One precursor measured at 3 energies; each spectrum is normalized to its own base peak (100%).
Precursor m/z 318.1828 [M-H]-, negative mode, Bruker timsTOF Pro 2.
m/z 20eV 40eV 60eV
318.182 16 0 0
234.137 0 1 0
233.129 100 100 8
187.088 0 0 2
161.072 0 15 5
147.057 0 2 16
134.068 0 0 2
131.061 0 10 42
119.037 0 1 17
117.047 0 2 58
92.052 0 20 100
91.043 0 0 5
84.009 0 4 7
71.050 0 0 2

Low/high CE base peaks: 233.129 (C13H17N2O2-) / 92.052 (C6H6N-).
Empirical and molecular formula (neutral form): C17H25N3O3. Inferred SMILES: c1cc(C(=O)N2CCOCC2(C)C)ccc1NC(=O)NC(C)C. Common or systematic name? 1-[4-(3,3-dimethylmorpholine-4-carbonyl)phenyl]-3-(propan-2-yl)urea.
